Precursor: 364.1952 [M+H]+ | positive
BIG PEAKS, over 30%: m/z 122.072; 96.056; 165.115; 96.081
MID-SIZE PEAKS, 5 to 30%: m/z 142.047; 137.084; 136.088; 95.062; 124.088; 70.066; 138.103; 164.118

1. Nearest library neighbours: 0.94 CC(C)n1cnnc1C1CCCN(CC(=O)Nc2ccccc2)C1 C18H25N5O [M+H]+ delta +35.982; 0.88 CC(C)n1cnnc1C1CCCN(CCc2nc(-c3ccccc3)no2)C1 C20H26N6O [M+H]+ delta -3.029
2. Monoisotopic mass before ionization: 363.1871
3. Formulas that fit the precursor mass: C18H23F2N5O (+2.4 ppm), C17H28ClF2N3O (-2.7 ppm), C15H30ClN5OS (+5.4 ppm), C20H26FNO4 (+9.2 ppm), C17H31Cl2N3O (+9.7 ppm); 38 CHNOPSFCl formulas within 10 ppm
4. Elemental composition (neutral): C18H23F2N5O
5. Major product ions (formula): 142.047 C7H6F2N+; 96.081 C6H10N+; 96.056 C4H6N3+
6. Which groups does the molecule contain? amide; tertiary amine; benzene ring; piperidine; aryl fluoride
7. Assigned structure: CC(C)n1cnnc1C1CCCN(CC(=O)Nc2cc(F)ccc2F)C1
8. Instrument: Bruker timsTOF Pro 2
9. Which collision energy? 60 eV
10. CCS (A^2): 188.2
